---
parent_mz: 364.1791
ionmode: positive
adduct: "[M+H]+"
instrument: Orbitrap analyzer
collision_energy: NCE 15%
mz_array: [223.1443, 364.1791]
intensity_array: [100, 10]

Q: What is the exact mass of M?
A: 363.1714
Q: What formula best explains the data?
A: C19H26ClN3O2
Q: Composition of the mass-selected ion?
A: C19H27ClN3O2+
Q: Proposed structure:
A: Cc1ccc(Cl)cc1NC(=O)N1CCC(CC(=O)N2CCCC2)CC1
Q: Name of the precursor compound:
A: N-(5-CHLORO-2-METHYLPHENYL)-4-[2-OXO-2-(PYRROLIDIN-1-YL)ETHYL]PIPERIDINE-1-CARBOXAMIDE
